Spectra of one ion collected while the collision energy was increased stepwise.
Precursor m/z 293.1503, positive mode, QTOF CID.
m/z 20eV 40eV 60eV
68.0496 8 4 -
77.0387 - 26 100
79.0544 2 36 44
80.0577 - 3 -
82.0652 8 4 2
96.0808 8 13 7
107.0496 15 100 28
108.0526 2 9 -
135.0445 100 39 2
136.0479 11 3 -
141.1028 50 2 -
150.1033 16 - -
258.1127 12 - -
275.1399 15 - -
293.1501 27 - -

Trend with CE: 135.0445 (C8H7O2+) dominant early, 77.0387 (C6H5+) dominant late.
Adduct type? [M+H]+
Annotated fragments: 275.1399 C15H19N2O3+; 258.1127 C15H16NO3+; 141.1028 C7H13N2O+; 135.0445 C8H7O2+; 107.0496 C7H7O+; 96.0808 C6H10N+; 79.0544 C6H7+; 77.0387 C6H5+
Top-ranked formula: C15H20N2O4
Connectivity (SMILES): NC(=O)CC1(O)CCCN(C(=O)c2ccoc2C2CC2)C1
Molecule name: 2-[1-(2-cyclopropylfuran-3-carbonyl)-3-hydroxypiperidin-3-yl]acetamide
